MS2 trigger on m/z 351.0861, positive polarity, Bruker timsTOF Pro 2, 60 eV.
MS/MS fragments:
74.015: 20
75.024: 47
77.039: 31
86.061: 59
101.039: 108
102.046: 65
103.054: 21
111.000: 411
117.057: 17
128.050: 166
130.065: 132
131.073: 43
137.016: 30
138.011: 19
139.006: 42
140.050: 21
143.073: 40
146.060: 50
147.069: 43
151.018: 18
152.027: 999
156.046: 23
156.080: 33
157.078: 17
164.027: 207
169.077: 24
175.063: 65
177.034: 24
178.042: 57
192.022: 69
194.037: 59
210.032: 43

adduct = [M+H]+
formula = C15H15ClN4O4
name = 4-[1-(2-chlorophenyl)-5-methyl-1H-1,2,3-triazole-4-carbonyl]morpholine-3-carboxylic acid
smiles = Cc1c(C(=O)N2CCOCC2C(=O)O)nnn1-c1ccccc1Cl
